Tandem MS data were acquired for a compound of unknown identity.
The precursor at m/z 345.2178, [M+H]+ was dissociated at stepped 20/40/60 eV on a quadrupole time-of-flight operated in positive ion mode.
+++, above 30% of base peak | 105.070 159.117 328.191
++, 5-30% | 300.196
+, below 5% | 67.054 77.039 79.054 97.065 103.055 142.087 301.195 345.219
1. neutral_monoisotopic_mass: 344.2100
2. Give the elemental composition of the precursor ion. C20H29N2O3+
3. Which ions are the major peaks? 328.191 C20H26NO3+, 159.117 C12H15+, 105.070 C8H9+
4. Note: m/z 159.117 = C12H15+
5. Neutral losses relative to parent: H3N (ammonia) to 328.191
6. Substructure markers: 77.039 = phenyl
7. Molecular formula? C20H28N2O3
8. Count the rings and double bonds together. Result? 8
9. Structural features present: amide, benzene ring
10. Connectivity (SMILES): Cc1cccc(C2(C(=O)NCC3(C(N)=O)CCOCC3)CCCC2)c1
